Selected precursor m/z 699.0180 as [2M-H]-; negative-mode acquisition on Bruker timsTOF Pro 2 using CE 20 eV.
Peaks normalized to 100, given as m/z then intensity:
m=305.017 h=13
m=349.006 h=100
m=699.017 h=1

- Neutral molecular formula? C15H11ClN2O4S
- Count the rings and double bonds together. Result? 11
